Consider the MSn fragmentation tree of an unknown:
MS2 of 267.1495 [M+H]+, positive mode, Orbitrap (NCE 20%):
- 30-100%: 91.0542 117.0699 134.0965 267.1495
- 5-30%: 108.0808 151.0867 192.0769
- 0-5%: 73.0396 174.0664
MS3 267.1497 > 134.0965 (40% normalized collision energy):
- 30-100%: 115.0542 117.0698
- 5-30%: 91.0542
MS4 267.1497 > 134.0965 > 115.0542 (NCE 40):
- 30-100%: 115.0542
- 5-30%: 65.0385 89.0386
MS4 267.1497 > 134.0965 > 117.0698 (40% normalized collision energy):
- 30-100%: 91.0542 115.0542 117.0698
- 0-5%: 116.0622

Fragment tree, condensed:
C17H19N2O+ -(C8H7NO)-> C9H12N+ -(H5N)-> C9H7+
C17H19N2O+ -(C8H7NO)-> C9H12N+ -(H3N)-> C9H9+
- Elemental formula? C17H18N2O
- Proposed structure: O=C(NCc1ccccc1)NC1Cc2ccccc2C1
